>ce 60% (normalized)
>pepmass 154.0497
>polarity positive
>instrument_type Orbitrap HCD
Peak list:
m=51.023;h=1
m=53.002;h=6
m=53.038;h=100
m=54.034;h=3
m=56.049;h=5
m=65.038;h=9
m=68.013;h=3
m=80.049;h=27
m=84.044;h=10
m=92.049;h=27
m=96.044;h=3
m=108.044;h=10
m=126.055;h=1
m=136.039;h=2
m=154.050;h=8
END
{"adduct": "[M+H]+", "formula": "C7H7NO3", "smiles": "Cc1c[nH]cc(C(=O)O)c1=O"}
